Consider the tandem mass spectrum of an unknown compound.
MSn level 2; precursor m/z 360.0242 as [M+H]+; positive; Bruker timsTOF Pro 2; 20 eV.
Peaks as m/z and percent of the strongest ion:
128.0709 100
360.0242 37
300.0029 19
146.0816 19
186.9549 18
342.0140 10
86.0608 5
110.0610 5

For [M+H]+ the neutral molecule weighs 360.0242 - 1.0073 = 359.0169.
Elemental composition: C14H15BrFNO4, +0.2 ppm, RDBE 7.
Fragment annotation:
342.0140 C14H14BrFNO3+, loss of water (H2O)
300.0029 C12H12BrFNO2+, loss of acetic acid (C2H4O2)
186.9549 C7H5BrF+, loss of C7H11NO4
146.0816 C6H12NO3+, loss of C8H4BrFO
128.0709 C6H10NO2+, loss of C8H6BrFO2
Portions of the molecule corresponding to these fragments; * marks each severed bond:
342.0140 *C(=O)CC1CN(C(=O)Cc2ccc(F)c(Br)c2)CCO1
300.0029 *C1CN(C(=O)Cc2ccc(F)c(Br)c2)CCO1
186.9549 *Cc1ccc(F)c(Br)c1
146.0816 *N1CCOC(CC(=O)O)C1
Structure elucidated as O=C(O)CC1CN(C(=O)Cc2ccc(F)c(Br)c2)CCO1; its formula is C14H15BrFNO4.
